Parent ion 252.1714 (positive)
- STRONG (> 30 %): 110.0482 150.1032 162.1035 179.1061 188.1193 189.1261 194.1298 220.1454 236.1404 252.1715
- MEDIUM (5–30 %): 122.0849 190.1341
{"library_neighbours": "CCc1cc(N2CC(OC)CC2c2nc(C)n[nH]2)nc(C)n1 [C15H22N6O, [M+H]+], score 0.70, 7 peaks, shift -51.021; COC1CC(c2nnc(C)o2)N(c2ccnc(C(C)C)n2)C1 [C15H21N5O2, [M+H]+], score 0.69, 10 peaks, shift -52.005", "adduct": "[M+H]+", "neutral_mass": "251.1634", "candidate_formulas": "C10H22FN3O3 (-1.6 ppm), C13H21N3O2 (+3.0 ppm), C11H26NO3P (-3.6 ppm), C12H26ClNO2 (-4.3 ppm), C8H22ClN7 (+6.4 ppm)", "formula": "C13H21N3O2", "groups": "methoxy, pyrrolidine, pyrimidine", "smiles": "COC1CN(c2ccnc(C(C)C)n2)CC1OC", "instrument": "Bruker timsTOF Pro 2", "collision_energy": "40 eV", "ccs": "160.4"}
